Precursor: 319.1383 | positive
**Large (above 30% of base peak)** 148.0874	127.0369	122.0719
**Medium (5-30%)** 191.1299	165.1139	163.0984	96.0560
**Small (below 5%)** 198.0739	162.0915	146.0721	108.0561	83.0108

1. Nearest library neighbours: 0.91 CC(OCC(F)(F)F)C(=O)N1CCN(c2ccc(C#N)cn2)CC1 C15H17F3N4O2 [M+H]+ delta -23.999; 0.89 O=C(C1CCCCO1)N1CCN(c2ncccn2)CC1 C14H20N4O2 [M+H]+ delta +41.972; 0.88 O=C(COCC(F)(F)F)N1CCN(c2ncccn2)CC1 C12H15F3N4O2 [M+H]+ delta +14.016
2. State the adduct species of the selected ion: [M+H]+
3. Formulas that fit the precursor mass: C13H17F3N4O2 (+2.1 ppm), C10H21F3N4O2S (-8.5 ppm), C11H16F6N4 (+9.8 ppm); 46 CHNOPSFCl formulas within 10 ppm
4. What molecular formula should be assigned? C13H17F3N4O2
5. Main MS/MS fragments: 198.0739 C7H11F3NO2+; 165.1139 C8H13N4+; 148.0874 C8H10N3+; 127.0369 C4H6F3O+; 96.0560 C4H6N3+
6. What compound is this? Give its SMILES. CC(OCC(F)(F)F)C(=O)N1CCN(c2ncccn2)CC1
7. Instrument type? Bruker timsTOF Pro 2
8. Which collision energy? 40 eV
9. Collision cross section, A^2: 162.3
